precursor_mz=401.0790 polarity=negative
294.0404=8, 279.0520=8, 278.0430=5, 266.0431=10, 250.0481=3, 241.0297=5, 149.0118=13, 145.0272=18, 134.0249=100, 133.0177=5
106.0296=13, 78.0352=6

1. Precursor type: [M-H]-
2. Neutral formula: C17H17F3N2O4S
3. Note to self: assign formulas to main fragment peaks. 294.0404 C14H10F2NO2S-, 278.0430 C14H7F3NO2-, 145.0272 C7H4F3-
4. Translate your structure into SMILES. CN(C)S(=O)(=O)c1cc(NC(=O)c2ccc(C(F)(F)F)cc2)ccc1OC
5. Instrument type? Bruker timsTOF Pro 2
6. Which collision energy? 60 eV
7. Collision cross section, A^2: 191.3
